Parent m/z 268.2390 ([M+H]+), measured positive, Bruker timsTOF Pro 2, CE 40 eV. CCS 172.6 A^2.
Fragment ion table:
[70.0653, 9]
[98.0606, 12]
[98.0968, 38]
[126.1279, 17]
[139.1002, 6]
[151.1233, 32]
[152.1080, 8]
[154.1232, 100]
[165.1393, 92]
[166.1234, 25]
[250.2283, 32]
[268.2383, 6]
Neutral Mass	267.2311
Formula	C15H29N3O
Rdbe	3
Smiles	CC(C)CN1CCC(C(=O)NCC2CCCCN2)C1
